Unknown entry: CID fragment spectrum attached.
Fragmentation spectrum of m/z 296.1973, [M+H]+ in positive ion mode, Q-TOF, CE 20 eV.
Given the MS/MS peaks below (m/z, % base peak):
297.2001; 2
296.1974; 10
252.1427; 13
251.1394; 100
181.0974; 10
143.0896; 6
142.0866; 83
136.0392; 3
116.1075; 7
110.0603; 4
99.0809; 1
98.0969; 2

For [M+H]+ the neutral molecule weighs 296.1973 - 1.0073 = 295.1900.
14 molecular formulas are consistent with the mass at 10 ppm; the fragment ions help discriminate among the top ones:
C15H25N3O3 +1.5 ppm, 91%
C13H27F2N3S +2.2 ppm, 44%
C8H22FN9O2 +6.7 ppm, 45%
Fragments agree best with C15H25N3O3, which has 5 rings plus double bonds and a +1.5 ppm error.
Annotated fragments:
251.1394 C13H19N2O3+, loss of dimethylamine or ethylamine (C2H7N)
181.0974 C9H13N2O2+, loss of C6H13NO
142.0866 C7H12NO2+, loss of C8H14N2O
116.1075 C6H14NO+, loss of C9H12N2O2
110.0603 C6H8NO+, loss of C9H18N2O2
Which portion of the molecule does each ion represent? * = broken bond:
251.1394 *C(CNC(=O)N1CCC(CO)CC1)c1ccco1
181.0974 *C(=O)NCC(c1ccco1)N(C)C
142.0866 *C(=O)N1CCC(CO)CC1
116.1075 *N1CCC(CO)CC1
Assigned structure CN(C)C(CNC(=O)N1CCC(CO)CC1)c1ccco1; molecular formula C15H25N3O3.
Spatial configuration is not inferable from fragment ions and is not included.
